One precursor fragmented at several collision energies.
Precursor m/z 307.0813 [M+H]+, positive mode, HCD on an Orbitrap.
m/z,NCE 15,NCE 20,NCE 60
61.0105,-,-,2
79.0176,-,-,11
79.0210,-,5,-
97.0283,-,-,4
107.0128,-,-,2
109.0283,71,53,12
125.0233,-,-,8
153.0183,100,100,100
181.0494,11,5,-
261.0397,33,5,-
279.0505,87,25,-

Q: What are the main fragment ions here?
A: 279.0505 C13H11O7+; 261.0397 C13H9O6+; 181.0494 C9H9O4+; 153.0183 C7H5O4+; 109.0283 C6H5O2+; 79.0176 C5H3O+
Q: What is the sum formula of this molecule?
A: C15H14O7
Q: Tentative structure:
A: CCOC(=O)c1ccc(CC(=O)c2ccc(O)c(O)c2O)o1
